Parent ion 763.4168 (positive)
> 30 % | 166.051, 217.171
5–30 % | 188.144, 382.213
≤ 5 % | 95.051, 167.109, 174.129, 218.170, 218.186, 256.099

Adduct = [2M+H]+
Formula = C22H27N3O3
Fragments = 382.213 C22H28N3O3+, 256.099 C15H14NO3+, 217.171 C14H21N2+, 188.144 C13H18N+, 166.051 C8H8NO3+
Rdbe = 11
Groups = amide, tertiary amine, benzene ring, pyridine, pyrrolidine
Name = 1-(2-{7-benzyl-2,7-diazaspiro[4.4]nonan-2-yl}-2-oxoethyl)-4-hydroxy-6-methyl-1,2-dihydropyridin-2-one
Smiles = Cc1cc(O)cc(=O)n1CC(=O)N1CCC2(CCN(Cc3ccccc3)C2)C1
Instrument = Bruker timsTOF Pro 2
Collision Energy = 60 eV
Ccs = 267.3
